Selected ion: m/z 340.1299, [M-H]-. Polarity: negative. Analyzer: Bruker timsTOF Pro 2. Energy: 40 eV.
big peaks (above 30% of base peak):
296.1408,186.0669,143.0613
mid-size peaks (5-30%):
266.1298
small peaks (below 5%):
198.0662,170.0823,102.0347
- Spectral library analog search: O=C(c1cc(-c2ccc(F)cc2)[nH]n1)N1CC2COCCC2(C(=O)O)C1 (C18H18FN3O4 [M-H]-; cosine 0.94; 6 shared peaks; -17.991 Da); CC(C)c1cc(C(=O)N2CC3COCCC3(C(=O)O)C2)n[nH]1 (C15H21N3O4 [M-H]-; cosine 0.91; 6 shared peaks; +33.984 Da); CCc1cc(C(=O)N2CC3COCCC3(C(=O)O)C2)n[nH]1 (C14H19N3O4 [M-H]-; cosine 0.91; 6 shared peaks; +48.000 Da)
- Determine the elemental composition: C18H19N3O4
- Fragment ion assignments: 296.1408 C17H18N3O2-; 266.1298 C16H16N3O-; 186.0669 C10H8N3O-; 143.0613 C9H7N2-
- Losses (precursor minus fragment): CO2 (carbon dioxide) to 296.1408
- Enter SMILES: O=C(c1cc(-c2ccccc2)[nH]n1)N1CC2COCCC2(C(=O)O)C1
